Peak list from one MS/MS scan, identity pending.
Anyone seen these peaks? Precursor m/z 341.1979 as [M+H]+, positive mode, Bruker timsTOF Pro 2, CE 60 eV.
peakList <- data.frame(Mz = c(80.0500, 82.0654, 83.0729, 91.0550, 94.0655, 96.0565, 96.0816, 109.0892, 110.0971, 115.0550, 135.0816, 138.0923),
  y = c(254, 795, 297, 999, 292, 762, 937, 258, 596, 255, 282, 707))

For [M+H]+ the neutral molecule weighs 341.1979 - 1.0073 = 340.1906.
39 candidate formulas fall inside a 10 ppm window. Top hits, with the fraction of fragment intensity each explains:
C16H25FN4O3 -1.3 ppm, 100%
C19H24N4O2 +2.1 ppm, 100%
C17H29N2O3P -2.8 ppm, 100%
C12H21FN10O +6.6 ppm, 100%
Tie-break: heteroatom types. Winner C19H24N4O2 (+2.1 ppm, RDBE 10); runner-up C16H25FN4O3 needs more element kinds.
Main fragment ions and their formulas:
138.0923 C8H12NO+, loss of C11H13N3O
135.0816 C9H11O+, loss of C10H14N4O
110.0971 C7H12N+, loss of C12H13N3O2
96.0816 C6H10N+, loss of C13H15N3O2
96.0565 C4H6N3+, loss of C15H19NO2
94.0655 C6H8N+, loss of C13H17N3O2
91.0550 C7H7+, loss of C12H18N4O2
83.0729 C5H9N+, loss of C14H16N3O2
82.0654 C5H8N+, loss of C14H17N3O2
Hence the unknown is Cc1cccc(OCCN2CCC(C(=O)Nc3ncccn3)CC2)c1, corresponding to C19H24N4O2.
